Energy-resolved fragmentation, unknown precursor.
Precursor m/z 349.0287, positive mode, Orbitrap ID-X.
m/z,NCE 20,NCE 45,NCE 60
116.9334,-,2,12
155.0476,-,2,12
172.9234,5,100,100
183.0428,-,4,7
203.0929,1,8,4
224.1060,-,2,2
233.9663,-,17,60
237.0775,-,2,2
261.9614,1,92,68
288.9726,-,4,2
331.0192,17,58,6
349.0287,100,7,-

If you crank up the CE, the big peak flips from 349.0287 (C14H14BrN4O2+) to 172.9234 (C5H2BrO2+).
Anyone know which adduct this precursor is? [M+H]+
Can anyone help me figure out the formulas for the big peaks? 331.0192 C14H12BrN4O+; 172.9234 C5H2BrO2+; 116.9334 C3H2Br+
Molecular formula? C14H13BrN4O2
Inferred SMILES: CC(C)c1nc2c(NC(=O)c3ccc(Br)o3)cccn2n1
Identified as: 5-BROMO-N-[2-(PROPAN-2-YL)-[1,2,4]TRIAZOLO[1,5-A]PYRIDIN-8-YL]FURAN-2-CARBOXAMIDE
